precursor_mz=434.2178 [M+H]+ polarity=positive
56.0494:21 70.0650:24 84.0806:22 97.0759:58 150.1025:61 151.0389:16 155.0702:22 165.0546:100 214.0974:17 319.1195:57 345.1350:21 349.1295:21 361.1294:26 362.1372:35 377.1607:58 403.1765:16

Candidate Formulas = C16H37ClN3O6P (-0.8 ppm), C16H28F5N5O3 (-1.6 ppm), C24H27N5O3 (-2.0 ppm); 57 CHNOPSFCl formulas within 5 ppm
Formula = C24H27N5O3
Fragments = 377.1607 C21H21N4O3+, 319.1195 C18H15N4O2+, 165.0546 C9H9O3+, 150.1025 C8H12N3+, 97.0759 C5H9N2+
Smiles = COc1cc(OC)cc(C(=O)Nc2ccc(-c3ccc(N4CCN(C)CC4)nn3)cc2)c1
Instrument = Orbitrap ID-X
Collision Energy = NCE 60
